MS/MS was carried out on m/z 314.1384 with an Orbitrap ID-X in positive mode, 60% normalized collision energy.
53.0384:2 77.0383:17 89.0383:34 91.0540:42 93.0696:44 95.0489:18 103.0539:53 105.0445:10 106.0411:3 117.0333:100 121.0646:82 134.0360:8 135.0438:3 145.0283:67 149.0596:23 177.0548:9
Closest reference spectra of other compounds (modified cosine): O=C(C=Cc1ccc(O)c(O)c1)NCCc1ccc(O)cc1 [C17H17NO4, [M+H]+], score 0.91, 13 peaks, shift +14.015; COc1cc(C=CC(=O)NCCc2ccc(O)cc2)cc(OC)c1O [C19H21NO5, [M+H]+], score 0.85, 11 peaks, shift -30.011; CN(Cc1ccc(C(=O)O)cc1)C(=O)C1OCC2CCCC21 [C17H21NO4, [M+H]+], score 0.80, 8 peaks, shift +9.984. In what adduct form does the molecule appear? [M+H]+. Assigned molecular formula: C18H19NO4. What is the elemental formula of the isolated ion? C18H20NO4+. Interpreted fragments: 145.0283 C9H5O2+, 121.0646 C8H9O+, 117.0333 C8H5O+, 103.0539 C8H7+, 93.0696 C7H9+. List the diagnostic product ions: 177.0548 = feruloyl acylium, 91.0540 = benzyl/tropylium, 77.0383 = phenyl. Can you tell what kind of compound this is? Methoxyphenols. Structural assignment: COc1cc(C=CC(=O)NCCc2ccc(O)cc2)ccc1O. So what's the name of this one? N-trans-Feruloyltyramine.
